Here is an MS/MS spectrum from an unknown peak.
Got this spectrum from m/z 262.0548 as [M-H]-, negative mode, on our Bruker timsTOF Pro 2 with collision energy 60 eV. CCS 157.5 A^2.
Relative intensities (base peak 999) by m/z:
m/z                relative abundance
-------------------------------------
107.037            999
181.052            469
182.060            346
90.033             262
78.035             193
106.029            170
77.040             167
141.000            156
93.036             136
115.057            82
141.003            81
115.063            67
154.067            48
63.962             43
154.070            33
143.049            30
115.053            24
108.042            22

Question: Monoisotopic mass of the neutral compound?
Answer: 263.0616
Question: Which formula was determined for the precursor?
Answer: C13H12NO3S-
Question: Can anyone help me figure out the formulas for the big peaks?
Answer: 107.037 C6H5NO-, 90.033 C6H4N-, 78.035 C5H4N-
Question: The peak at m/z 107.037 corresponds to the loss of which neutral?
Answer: C7H7O2S
Question: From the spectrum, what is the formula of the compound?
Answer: C13H13NO3S
Question: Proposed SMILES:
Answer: COc1cccc(NS(=O)(=O)c2ccccc2)c1
